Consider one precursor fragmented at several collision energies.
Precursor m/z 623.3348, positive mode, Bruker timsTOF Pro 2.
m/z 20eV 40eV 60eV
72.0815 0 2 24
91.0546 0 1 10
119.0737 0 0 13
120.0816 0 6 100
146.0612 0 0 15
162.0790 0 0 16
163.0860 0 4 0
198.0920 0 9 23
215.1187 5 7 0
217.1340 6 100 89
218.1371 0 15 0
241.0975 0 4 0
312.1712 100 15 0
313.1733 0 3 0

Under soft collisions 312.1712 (C18H22N3O2+) leads; under hard collisions 120.0816 (C8H10N+) leads.
1. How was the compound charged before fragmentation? [2M+H]+
2. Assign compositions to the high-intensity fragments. 312.1712 C18H22N3O2+; 217.1340 C13H17N2O+; 146.0612 C9H8NO+; 120.0816 C8H10N+; 119.0737 C8H9N+; 91.0546 C7H7+; 72.0815 C4H10N+
3. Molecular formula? C18H21N3O2
4. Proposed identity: 3-(cyclopropylmethyl)-1-({4-[(2-oxo-1,2-dihydropyridin-1-yl)methyl]phenyl}methyl)urea
5. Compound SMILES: C(c1ccc(CNC(=O)NCC2CC2)cc1)n1ccccc1=O
